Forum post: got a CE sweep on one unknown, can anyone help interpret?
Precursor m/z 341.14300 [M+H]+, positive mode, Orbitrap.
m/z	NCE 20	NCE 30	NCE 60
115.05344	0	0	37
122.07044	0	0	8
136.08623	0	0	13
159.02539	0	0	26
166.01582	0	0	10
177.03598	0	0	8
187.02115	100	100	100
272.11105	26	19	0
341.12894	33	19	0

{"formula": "C18H20N4OS", "smiles": "c1sccc1-c1ccc(C(=O)NC(Cn2nccn2)C(C)C)cc1"}
